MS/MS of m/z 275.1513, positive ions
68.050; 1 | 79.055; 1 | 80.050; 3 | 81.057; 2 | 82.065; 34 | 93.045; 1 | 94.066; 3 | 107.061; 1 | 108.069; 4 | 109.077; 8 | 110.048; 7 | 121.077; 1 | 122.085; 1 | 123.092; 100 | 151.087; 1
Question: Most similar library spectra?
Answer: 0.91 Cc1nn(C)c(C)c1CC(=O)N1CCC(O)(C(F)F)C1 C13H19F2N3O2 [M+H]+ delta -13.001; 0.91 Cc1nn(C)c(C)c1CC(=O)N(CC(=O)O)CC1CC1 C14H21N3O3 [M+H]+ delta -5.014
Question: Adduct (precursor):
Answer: [M+H]+
Question: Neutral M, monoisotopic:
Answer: 274.1430
Question: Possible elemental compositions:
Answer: C9H21F3N4S (+0.4 ppm), C12H23N2O3P (-2.2 ppm), C14H18N4O2 (+3.8 ppm), C11H22N4O2S (-8.5 ppm), C9H16F2N8 (-9.4 ppm); 14 CHNOPSFCl formulas within 10 ppm
Question: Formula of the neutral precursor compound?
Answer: C14H18N4O2
Question: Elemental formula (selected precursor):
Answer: C14H19N4O2+
Question: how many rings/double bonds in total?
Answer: 8
Question: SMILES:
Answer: O=C(Cc1c(C)nn(C)c1C)Nc1cccnc1OC
Question: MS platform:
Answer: Bruker timsTOF Pro 2
Question: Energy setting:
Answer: 60 eV
Question: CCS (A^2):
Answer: 172.2
